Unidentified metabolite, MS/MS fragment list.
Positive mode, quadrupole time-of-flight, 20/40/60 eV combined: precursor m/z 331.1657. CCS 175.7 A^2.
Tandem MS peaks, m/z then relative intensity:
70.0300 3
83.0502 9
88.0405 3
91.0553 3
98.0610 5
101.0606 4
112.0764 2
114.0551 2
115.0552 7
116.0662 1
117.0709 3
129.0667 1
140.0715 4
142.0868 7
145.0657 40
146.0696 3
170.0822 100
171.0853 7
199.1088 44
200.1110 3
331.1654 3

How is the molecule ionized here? [M+H]+. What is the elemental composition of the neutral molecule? C18H22N2O4. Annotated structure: Cc1oc2ccccc2c1CNC(=O)N1CCOC2(CCOC2)C1.
